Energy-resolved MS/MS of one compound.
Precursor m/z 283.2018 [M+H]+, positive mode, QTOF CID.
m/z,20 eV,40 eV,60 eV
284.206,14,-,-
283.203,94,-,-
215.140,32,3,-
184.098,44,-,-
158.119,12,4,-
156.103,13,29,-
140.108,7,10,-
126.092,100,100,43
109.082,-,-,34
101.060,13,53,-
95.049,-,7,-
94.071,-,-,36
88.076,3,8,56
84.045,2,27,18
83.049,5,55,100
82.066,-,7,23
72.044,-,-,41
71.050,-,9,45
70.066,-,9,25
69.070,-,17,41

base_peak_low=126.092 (C7H12NO+); base_peak_high=83.049 (C5H7O+)
1. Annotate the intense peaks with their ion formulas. 215.140 C10H19N2O3+, 184.098 C9H14NO3+, 158.119 C8H16NO2+, 156.103 C8H14NO2+, 140.108 C8H14NO+, 126.092 C7H12NO+, 101.060 C5H9O2+, 88.076 C4H10NO+
2. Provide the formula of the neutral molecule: C15H26N2O3
3. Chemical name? N-cyclopentyl-N,7-dimethyl-2,6-dioxa-9-azaspiro[4.5]decane-9-carboxamide
4. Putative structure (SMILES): O=C(N1CC(C)OC2(CCOC2)C1)N(C)C1CCCC1
